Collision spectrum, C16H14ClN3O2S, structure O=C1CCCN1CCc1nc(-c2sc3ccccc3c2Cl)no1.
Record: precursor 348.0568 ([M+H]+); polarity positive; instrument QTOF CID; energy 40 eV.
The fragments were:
70.0656 / 5 C4H8N+, 86.0609 / 8 C4H8NO+, 98.0607 / 100 C5H8NO+, 140.0714 / 6
CCS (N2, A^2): 177.7
